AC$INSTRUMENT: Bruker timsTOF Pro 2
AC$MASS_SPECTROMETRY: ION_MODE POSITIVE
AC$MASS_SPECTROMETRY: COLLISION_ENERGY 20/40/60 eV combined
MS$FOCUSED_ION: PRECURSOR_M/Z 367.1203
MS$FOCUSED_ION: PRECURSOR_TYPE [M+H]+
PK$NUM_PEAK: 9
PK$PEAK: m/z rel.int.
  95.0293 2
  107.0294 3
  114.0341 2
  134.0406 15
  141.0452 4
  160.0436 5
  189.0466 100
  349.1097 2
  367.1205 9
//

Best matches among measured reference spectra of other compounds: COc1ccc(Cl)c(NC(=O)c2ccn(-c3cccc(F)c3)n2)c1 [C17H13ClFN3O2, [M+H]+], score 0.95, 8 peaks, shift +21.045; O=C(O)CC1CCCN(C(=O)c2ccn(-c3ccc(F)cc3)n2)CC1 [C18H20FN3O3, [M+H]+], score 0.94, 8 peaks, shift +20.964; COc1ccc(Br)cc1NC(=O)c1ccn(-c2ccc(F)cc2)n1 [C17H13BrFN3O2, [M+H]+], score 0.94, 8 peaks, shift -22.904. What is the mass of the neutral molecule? 366.1128. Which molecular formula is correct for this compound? C19H15FN4O3. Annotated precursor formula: C19H16FN4O3+. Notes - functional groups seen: amide; lactam; benzene ring; pyrazole; aryl fluoride. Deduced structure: CN1C(=O)COc2ccc(NC(=O)c3ccn(-c4ccccc4F)n3)cc21.
